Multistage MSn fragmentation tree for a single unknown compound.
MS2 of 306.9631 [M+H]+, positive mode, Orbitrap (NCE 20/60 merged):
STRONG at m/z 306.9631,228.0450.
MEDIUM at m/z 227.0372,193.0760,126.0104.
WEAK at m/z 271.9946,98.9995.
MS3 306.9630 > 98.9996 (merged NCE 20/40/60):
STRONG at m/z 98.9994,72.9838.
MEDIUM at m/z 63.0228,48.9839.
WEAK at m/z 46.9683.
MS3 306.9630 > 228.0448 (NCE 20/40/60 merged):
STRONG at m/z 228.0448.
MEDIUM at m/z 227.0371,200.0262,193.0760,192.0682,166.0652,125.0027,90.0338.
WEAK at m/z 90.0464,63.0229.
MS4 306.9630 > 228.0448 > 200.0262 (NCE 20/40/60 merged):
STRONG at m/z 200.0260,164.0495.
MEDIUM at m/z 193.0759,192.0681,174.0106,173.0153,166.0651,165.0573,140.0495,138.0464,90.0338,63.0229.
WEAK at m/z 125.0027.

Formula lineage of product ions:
C13H9BrClN2+ -(Br)-> C13H9ClN2+ -(CH2N)-> C12H7ClN+
What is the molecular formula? C13H8BrClN2. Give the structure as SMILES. Clc1ccc2nc(-c3cccc(Br)c3)[nH]c2c1.
